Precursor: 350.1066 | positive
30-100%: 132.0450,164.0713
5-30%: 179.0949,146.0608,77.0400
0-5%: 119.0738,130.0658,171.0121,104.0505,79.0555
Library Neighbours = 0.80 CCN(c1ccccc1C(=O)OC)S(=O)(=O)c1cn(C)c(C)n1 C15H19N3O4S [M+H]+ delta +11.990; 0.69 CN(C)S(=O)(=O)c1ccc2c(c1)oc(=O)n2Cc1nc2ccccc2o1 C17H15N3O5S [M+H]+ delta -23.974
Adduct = [M+H]+
Neutral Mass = 349.0984
Candidate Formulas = C16H17FN3O3P (+0.5 ppm), C10H17ClFN9S (-2.0 ppm), C17H19NO5S (+2.7 ppm), C15H16FN5O2S (-4.4 ppm), C10H16FN7O4S (+7.1 ppm); 83 CHNOPSFCl formulas within 10 ppm
Formula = C17H19NO5S
Fragments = 179.0949 C10H13NO2+; 164.0713 C9H10NO2+; 146.0608 C9H8NO+; 132.0450 C8H6NO+; 77.0400 C6H5+
Rdbe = 9
Groups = ester, methoxy, aniline nitrogen, sulfonamide, benzene ring
Smiles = CCN(c1ccccc1C(=O)OC)S(=O)(=O)c1ccccc1OC
Instrument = Bruker timsTOF Pro 2
Collision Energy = 40 eV
Ccs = 168.4
